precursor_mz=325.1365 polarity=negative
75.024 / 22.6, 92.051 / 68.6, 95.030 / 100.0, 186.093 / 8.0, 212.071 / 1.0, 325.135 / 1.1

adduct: [M-H]-
candidate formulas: C19H19FN2O2 (+2.2 ppm), C9H17F3N8O2 (+3.4 ppm), C15H28Cl2O3 (+6.8 ppm); 43 CHNOPSFCl formulas within 10 ppm
formula: C19H19FN2O2
fragments: 186.093 C12H12NO-; 95.030 C6H4F-; 92.051 C6H6N-; 75.024 C6H3-
smiles: O=C(c1ccccc1F)N1CCCC(C(=O)Nc2ccccc2)C1
instrument: Bruker timsTOF Pro 2
collision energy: 40 eV
ccs: 183.8
